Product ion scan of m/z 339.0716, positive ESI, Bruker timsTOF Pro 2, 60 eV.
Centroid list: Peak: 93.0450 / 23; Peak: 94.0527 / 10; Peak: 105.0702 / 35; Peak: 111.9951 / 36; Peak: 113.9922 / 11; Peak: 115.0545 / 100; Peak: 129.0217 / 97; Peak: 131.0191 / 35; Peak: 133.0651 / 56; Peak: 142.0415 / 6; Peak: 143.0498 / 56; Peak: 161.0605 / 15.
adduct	[M+H]+
formula	C16H13ClF2N2O2
groups	amide, benzene ring, pyridine, aryl chloride
smiles	O=C(Nc1ncccc1Cl)C1CC1c1ccc(OC(F)F)cc1
